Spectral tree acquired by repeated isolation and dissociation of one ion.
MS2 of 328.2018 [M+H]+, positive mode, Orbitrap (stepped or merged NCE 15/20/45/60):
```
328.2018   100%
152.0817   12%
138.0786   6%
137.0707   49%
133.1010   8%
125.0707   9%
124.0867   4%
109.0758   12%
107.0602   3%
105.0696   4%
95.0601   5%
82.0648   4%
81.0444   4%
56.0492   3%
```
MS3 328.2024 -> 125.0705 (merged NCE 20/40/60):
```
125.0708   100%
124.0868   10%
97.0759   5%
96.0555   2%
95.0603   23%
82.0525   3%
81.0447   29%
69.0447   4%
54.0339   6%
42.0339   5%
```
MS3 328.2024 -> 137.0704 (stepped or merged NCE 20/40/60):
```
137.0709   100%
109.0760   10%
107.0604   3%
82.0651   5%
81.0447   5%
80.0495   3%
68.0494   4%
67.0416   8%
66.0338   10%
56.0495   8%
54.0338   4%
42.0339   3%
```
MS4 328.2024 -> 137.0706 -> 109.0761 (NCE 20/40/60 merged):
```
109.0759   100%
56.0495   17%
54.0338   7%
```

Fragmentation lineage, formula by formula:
C19H26N3O2+ -(C13H17NO)-> C6H9N2O+
C19H26N3O2+ -(C12H17NO)-> C7H9N2O+ -(CO)-> C6H9N2+
Molecular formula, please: C19H25N3O2. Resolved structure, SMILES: CC(C)c1ccc(CCC(=O)NCc2cnc3n2CCOC3)cc1.
